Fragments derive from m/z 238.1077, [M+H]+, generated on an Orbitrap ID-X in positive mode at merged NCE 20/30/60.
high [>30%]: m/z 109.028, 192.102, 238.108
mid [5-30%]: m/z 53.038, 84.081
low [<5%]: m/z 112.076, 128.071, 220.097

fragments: 192.102 C11H14NO2+, 109.028 C6H5O2+, 53.038 C4H5+
neutral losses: CH2O2 (formic acid (or H2O + CO)) to 192.102
formula: C12H15NO4
groups: carboxylic acid, amide, pyrrolidine, furan
smiles: Cc1ccc(C(=O)N2CCC(C)(C(=O)O)C2)o1
